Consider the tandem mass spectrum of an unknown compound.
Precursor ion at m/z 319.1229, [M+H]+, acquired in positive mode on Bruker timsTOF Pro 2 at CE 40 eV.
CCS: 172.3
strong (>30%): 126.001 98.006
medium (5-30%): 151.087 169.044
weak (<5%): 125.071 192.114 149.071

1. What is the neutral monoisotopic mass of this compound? 318.1150
2. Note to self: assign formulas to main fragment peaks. 169.044 C7H9N2OS+, 151.087 C8H11N2O+, 126.001 C5H4NOS+, 125.071 C6H9N2O+, 98.006 C4H4NS+
3. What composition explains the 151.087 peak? C8H11N2O+
4. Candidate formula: C15H18N4O2S
5. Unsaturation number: 9
6. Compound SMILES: COc1ccnc(N2CCN(C(=O)c3cnc(C)s3)CC2)c1
7. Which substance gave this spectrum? 1-(4-methoxypyridin-2-yl)-4-(2-methyl-1,3-thiazole-5-carbonyl)piperazine
